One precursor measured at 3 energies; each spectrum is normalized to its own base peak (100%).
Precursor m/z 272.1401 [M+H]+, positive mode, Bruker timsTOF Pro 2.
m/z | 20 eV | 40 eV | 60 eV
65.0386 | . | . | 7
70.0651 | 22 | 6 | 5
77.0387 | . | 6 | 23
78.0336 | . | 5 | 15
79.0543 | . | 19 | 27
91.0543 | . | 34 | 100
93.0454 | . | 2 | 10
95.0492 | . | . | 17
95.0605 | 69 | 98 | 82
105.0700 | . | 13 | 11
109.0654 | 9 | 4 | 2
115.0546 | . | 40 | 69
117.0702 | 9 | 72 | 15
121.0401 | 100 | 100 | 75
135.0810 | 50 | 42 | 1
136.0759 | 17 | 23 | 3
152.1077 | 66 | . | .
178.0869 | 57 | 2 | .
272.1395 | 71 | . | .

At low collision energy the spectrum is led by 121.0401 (C6H5N2O+); at high energy, 91.0543 (C7H7+) takes over.
Note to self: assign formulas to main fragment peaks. 178.0869 C10H12NO2+, 152.1077 C9H14NO+, 136.0759 C8H10NO+, 135.0810 C9H11O+, 121.0401 C6H5N2O+, 117.0702 C9H9+, 115.0546 C9H7+, 105.0700 C8H9+. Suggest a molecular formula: C15H17N3O2. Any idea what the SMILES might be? c1cnccc1NC(=O)N1CCCC1c1ccc(C)o1.
